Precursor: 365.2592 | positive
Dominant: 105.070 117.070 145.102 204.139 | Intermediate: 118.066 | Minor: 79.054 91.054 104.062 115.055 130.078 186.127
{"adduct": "[M+H]+", "neutral_mass": "364.2515", "formula": "C24H32N2O", "fragments": "204.139 C13H18NO+; 145.102 C11H13+; 118.066 C8H8N+; 117.070 C9H9+; 105.070 C8H9+", "smiles": "OC1CCN(Cc2ccccc2CNCc2ccc(C3CCC3)cc2)CC1", "name": "1-{[2-({[(4-cyclobutylphenyl)methyl]amino}methyl)phenyl]methyl}piperidin-4-ol", "instrument": "Bruker timsTOF Pro 2", "collision_energy": "40 eV", "ccs": "191.8"}
